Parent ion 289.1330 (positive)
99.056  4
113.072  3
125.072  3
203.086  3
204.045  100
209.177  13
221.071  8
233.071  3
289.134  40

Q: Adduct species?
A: [M+H]+
Q: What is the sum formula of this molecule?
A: C11H20N4O3S
Q: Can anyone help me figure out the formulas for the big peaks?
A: 221.071 C6H13N4O3S+; 204.045 C6H10N3O3S+; 113.072 C5H9N2O+; 99.056 C4H7N2O+
Q: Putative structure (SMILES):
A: CC1CCCN1S(=O)(=O)N1CC(N2CCNC2=O)C1
Q: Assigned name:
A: 1-{1-[(2-methylpyrrolidin-1-yl)sulfonyl]azetidin-3-yl}imidazolidin-2-one
Q: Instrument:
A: Bruker timsTOF Pro 2
Q: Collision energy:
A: 20 eV
Q: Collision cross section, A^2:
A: 158.4
